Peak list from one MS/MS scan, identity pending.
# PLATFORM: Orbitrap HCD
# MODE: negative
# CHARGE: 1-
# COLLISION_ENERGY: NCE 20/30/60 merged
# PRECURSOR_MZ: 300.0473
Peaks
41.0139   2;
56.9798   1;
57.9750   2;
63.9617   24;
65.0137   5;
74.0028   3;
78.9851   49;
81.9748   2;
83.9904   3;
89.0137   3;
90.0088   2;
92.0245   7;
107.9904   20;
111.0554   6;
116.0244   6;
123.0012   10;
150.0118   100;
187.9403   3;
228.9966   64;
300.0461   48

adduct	[M-H]-
formula	C11H15N3O3S2
smiles	Cc1sc(-c2nnc(C(C)C)o2)cc1NS(C)(=O)=O
name	N-{2-METHYL-5-[5-(PROPAN-2-YL)-1,3,4-OXADIAZOL-2-YL]THIOPHEN-3-YL}METHANESULFONAMIDE
